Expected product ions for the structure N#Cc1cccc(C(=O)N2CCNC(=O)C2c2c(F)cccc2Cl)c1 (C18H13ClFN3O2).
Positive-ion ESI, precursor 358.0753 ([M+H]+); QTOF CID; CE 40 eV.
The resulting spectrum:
Strong: m/z 130.0290 [C8H4NO+]	173.0711 [C10H9N2O+]
Medium: m/z 102.0339 [C7H4N+]	158.0168 [C7H6ClFN+]
